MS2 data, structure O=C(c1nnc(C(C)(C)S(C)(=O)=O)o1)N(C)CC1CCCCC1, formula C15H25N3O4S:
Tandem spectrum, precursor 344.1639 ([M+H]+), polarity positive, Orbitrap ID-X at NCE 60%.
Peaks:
112.0627 , 9 / 111.0549 , 9 / 97.1008 , 54 / 95.0851 , 20 / 72.0440 , 7 / 69.0695 , 8 / 60.0441 , 8 / 55.0540 , 100.
